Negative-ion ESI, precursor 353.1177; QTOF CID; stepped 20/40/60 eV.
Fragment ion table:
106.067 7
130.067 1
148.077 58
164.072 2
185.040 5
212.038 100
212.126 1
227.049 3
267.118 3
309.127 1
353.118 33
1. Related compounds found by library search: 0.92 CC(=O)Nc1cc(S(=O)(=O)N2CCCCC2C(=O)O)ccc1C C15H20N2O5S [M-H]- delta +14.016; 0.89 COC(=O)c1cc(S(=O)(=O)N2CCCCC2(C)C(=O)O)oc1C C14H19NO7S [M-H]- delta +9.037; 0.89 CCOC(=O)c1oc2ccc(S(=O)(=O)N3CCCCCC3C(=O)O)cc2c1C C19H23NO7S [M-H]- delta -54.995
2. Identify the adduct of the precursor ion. [M-H]-
3. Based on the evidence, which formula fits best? C16H22N2O5S
4. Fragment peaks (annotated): 212.038 C9H10NO3S-; 148.077 C9H10NO-; 106.067 C7H8N-
5. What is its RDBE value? 7
6. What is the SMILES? CCC1(C(=O)O)CCCN1S(=O)(=O)c1ccc(C)c(NC(C)=O)c1
